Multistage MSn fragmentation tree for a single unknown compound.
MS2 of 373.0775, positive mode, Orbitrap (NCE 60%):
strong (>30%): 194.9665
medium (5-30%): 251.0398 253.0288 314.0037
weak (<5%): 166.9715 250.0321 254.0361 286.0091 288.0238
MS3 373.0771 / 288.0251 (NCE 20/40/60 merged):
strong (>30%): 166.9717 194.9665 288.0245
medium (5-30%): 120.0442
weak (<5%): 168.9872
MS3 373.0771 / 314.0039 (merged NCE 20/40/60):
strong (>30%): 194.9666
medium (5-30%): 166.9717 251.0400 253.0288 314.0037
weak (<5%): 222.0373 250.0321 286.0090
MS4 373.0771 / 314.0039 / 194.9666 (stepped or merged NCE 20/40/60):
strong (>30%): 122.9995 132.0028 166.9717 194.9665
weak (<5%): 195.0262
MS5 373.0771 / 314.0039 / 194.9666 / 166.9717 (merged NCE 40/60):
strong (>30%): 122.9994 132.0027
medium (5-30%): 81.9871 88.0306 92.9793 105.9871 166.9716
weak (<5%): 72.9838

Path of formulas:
C19H18ClN2O2S+, minus C4H7NO gives C15H11ClNOS+
C19H18ClN2O2S+, minus C3H9N gives C16H9ClNO2S+, minus C7H5NO gives C9H4ClOS+, minus CO gives C8H4ClS+
Question: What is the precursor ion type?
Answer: [M+H]+
Question: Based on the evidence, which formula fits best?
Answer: C19H17ClN2O2S
Question: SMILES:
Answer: CC(C)NC(=O)c1cccc(NC(=O)c2sc3ccccc3c2Cl)c1
